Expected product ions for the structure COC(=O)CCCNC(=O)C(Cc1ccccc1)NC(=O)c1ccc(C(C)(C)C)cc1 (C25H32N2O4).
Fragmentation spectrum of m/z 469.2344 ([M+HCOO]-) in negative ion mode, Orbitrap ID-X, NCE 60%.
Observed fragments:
DOMINANT: 84.045 [C4H6NO-], 44.998 [CHO2-], 41.998 [CNO-] | INTERMEDIATE: 176.107 [C11H14NO-], 306.148, 186.091 [C12H12NO-], 214.086 [C13H12NO2-], 119.049, 187.099, 82.029 [C4H4NO-], 171.104, 156.080 [C11H10N-]
